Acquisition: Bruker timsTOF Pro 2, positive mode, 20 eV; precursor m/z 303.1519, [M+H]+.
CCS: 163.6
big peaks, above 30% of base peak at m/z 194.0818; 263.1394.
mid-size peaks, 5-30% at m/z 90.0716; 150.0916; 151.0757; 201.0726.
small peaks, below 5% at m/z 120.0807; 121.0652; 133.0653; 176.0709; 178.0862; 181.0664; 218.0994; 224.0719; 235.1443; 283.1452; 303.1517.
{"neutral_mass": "302.1442", "precursor_ion": "C14H21F2N2O3+", "fragments": "263.1394 C14H19N2O3+, 194.0818 C10H12NO3+, 151.0757 C9H11O2+", "formula": "C14H20F2N2O3", "rdbe": "5", "groups": "methoxy, urea, benzene ring", "smiles": "CCCNC(=O)NCCc1ccc(OC)c(OC(F)F)c1"}
